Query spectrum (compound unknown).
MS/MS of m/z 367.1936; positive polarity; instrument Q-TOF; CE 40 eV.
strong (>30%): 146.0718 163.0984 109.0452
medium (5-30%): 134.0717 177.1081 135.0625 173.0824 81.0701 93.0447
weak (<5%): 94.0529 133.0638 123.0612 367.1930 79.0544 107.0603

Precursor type [M+H]+; M(neutral) = 367.1936 - 1.0073 = 366.1863 Da.
Of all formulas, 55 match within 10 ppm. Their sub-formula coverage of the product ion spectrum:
C18H24F2N4O2 -1.1 ppm, 100%
C21H23FN4O +2.0 ppm, 100%
C19H28FN2O2P -2.5 ppm, 100%
C14H20F2N10 +6.2 ppm, 100%
C16H26N6O2S +6.9 ppm, 100%
NOTE: C21H23FN4O and C14H20F2N10 tie on coverage -> reporting C21H23FN4O (+2.0 ppm, RDBE 12)
Working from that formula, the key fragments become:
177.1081 C12H14F+, loss of C9H10N4O
163.0984 C8H11N4+, loss of C13H13FO
146.0718 C8H8N3+, loss of C13H16FNO
134.0717 C7H8N3+, loss of C14H16FNO
109.0452 C7H6F+, loss of C14H18N4O; fluorobenzyl
Answer: C21H23FN4O, O=C(NCCc1nnc2ccccn12)C1(c2cccc(F)c2)CCCCC1
